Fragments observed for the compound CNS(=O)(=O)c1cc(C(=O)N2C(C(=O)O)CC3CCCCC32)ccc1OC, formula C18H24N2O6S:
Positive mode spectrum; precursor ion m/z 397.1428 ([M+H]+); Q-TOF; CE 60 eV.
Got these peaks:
77.0382 27
92.0497 31
95.0485 13
103.0173 23
104.0254 22
105.0333 71
120.0446 32
133.0281 18
148.0406 68
151.0402 18
152.0682 18
228.0315 100
